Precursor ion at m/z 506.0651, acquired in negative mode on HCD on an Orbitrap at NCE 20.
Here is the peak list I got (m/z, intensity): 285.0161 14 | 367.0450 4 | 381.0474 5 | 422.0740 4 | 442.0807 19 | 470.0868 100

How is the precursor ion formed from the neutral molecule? [M+Cl]-
Formula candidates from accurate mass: C17H19F2N7O3S2 (-0.4 ppm), C17H27FNO7PS2 (+1.4 ppm), C10H22ClF3N9O3PS (+2.6 ppm), C24H23Cl2N3OS (+3.8 ppm); 184 CHNOPSFCl formulas within 5 ppm
Best-fit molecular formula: C17H19F2N7O3S2
Major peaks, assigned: 470.0868 C17H18F2N7O3S2-
Annotated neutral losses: ClH (hydrogen chloride) to 470.0868
RDB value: 11
What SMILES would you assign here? Cc1nc(NC(=O)NCCc2nnn(CCF)n2)sc1-c1ccc(S(C)(=O)=O)c(F)c1
Which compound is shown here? NVP-QAV-572
